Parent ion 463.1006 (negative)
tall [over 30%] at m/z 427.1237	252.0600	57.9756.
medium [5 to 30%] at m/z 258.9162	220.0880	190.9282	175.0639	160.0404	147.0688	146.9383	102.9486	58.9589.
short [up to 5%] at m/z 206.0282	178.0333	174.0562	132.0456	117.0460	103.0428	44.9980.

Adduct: [M+Cl]-
Neutral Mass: 428.1307
Candidate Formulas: C24H20N4O2S (+1.2 ppm), C12H23F2N8O3PS (-1.8 ppm), C13H28ClF2N2O7P (+5.0 ppm); 121 CHNOPSFCl formulas within 5 ppm
Formula: C24H20N4O2S
Neutral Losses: ClH (hydrogen chloride) to 427.1237
Smiles: CC(=O)Nc1ccc(C(=O)CSc2nnc(-c3ccccc3)n2-c2ccccc2)cc1
Instrument: Orbitrap ID-X, MSn scans merged into one pseudo-MS2
Collision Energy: merged NCE 15/20/40/60
